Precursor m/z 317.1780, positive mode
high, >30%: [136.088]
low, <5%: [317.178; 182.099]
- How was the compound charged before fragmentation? [M+H]+
- Formulas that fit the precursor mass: C17H21FN4O (+2.5 ppm), C15H26FN2O2P (-2.7 ppm), C10H26FN4O4P (+10.0 ppm); 25 CHNOPSFCl formulas within 10 ppm
- Assigned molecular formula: C17H21FN4O
- Structure, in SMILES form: CCN(Cc1cccc(F)c1)C(=O)C1NCCc2c1cnn2C
- Instrument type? Bruker timsTOF Pro 2
- Collision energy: 20 eV
- CCS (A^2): 176.9
